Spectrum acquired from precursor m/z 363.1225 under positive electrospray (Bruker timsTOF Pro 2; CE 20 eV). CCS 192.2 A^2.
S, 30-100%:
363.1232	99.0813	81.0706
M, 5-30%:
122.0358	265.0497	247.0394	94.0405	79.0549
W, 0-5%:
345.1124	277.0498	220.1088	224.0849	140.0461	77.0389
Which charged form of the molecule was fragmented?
[M+H]+
Mass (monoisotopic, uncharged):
362.1146
Predicted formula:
C17H19ClN4O3
Elemental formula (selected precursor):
C17H20ClN4O3+
Which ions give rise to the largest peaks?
265.0497 C11H10ClN4O2+, 99.0813 C6H11O+, 81.0706 C6H9+
Output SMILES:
Nc1nccnc1C(=O)Nc1cc(Cl)ccc1OCC1CCCCO1
Library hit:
3-amino-N-{5-chloro-2-[(oxan-2-yl)methoxy]phenyl}pyrazine-2-carboxamide
